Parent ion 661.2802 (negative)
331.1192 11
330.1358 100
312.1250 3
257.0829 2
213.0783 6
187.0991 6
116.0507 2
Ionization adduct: [2M-H]-. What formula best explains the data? C19H17N5O. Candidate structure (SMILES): CCc1n[nH]c(-c2ccccc2NC(=O)c2ccc(CC#N)cc2)n1. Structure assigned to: 4-(cyanomethyl)-N-[2-(3-ethyl-1H-1,2,4-triazol-5-yl)phenyl]benzamide. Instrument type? Bruker timsTOF Pro 2. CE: stepped 20/40/60 eV. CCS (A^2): 244.3.
